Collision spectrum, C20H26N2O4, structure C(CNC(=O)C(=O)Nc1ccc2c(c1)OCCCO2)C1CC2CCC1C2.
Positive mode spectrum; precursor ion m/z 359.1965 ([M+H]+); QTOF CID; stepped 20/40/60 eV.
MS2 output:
m/z: 79.055; 81.070; 108.045; 121.102; 164.071; 166.087; 176.071; 359.197
INTENSITY: 7; 17; 9; 11; 11; 100; 26; 49
